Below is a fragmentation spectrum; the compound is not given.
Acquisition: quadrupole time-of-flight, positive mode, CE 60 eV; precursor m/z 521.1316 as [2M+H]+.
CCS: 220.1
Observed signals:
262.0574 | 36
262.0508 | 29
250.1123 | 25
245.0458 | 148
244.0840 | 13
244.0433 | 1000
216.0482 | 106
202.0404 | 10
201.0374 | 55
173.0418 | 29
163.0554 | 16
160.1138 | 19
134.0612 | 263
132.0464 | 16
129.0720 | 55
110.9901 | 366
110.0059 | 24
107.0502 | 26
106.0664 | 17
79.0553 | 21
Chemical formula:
C13H12N2O2S
Structure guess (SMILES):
NC(=O)c1cccc(CNC(=O)c2cccs2)c1
